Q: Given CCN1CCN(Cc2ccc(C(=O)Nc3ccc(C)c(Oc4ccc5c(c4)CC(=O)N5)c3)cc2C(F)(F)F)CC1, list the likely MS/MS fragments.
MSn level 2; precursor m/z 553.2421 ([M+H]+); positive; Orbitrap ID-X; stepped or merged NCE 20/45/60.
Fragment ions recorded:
(553.2419, 25) C30H32F3N4O3+, (187.0367, 14) C9H6F3O+, (114.1150, 12) C6H14N2+, (113.1071, 24) C6H13N2+, (99.0914, 31) C5H11N2+, (72.0805, 100) C4H10N+, (58.0650, 56) C3H8N+, (57.0571, 9) C3H7N+
